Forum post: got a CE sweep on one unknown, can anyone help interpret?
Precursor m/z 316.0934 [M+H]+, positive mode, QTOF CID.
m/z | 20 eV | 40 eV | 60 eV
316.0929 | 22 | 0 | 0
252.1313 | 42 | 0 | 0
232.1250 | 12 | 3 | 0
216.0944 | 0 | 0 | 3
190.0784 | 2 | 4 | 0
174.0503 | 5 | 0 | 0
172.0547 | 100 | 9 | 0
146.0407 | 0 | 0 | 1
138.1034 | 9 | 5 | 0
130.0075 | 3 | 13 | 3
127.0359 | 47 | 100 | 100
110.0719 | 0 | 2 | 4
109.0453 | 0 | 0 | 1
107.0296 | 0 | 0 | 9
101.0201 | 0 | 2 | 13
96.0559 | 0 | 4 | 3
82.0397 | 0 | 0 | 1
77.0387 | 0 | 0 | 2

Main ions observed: 130.0075 C3H4N3OS+; 127.0359 C7H5F2+
Which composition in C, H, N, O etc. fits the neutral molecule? C13H15F2N3O2S
SMILES: CC(C)c1cc(NS(=O)(=O)Cc2ccc(F)cc2F)[nH]n1
